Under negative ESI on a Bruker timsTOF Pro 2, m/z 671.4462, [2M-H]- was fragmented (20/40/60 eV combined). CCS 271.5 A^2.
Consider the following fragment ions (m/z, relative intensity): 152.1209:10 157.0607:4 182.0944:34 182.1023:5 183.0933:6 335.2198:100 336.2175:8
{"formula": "C16H28N6O2", "fragments": "335.2198 C16H27N6O2-, 182.0944 C8H12N3O2-, 152.1209 C8H14N3-", "groups": "amide; tertiary amine; urea; piperidine; pyrazole", "smiles": "C(N)(=O)CN1CCC(NC(=O)Nc2cc(C(C)(C)C)nn2C)CC1"}
